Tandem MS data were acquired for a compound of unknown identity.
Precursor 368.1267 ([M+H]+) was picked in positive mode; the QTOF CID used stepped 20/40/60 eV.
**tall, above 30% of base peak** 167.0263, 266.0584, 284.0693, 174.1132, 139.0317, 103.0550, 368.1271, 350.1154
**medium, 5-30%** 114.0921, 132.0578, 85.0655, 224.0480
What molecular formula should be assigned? C18H22ClNO5
Molecular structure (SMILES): O=C(O)CCN(C(=O)C1COc2ccc(Cl)cc2C1)C1CCOCC1
Structure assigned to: 3-[1-(6-chloro-3,4-dihydro-2H-1-benzopyran-3-yl)-N-(oxan-4-yl)formamido]propanoic acid
